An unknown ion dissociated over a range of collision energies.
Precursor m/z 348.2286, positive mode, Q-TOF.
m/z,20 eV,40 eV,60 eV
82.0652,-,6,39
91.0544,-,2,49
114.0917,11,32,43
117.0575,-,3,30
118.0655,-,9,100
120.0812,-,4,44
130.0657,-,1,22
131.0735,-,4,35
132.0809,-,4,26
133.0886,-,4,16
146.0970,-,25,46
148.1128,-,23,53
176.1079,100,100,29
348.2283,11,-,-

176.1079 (C11H14NO+) is most intense at low collision energy but is overtaken by 118.0655 (C8H8N+) at high collision energy.
{"adduct": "[M+H]+", "fragments": "176.1079 C11H14NO+, 148.1128 C10H14N+, 146.0970 C10H12N+, 133.0886 C9H11N+, 132.0809 C9H10N+, 131.0735 C9H9N+, 130.0657 C9H8N+, 120.0812 C8H10N+", "formula": "C19H29N3O3", "smiles": "COCC1(C(=O)N(C)Cc2ccccc2N2CCOCC2)CCCN1"}
